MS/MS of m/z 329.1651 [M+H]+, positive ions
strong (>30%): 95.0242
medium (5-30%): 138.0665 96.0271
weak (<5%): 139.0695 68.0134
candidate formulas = C22H20N2O (+0.8 ppm), C16H25ClF4 (-0.8 ppm), C14H24N4O3S (+2.8 ppm), C10H23F2N6O2P (-3.0 ppm), C20H25O2P (-4.2 ppm); 41 CHNOPSFCl formulas within 10 ppm
formula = C14H24N4O3S
groups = amide; sulfone; tertiary amine; pyrazole
smiles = CC(C)(C)n1cc(C(=O)NCCN2CCS(=O)(=O)CC2)cn1
instrument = Bruker timsTOF Pro 2
collision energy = 60 eV
ccs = 186.3
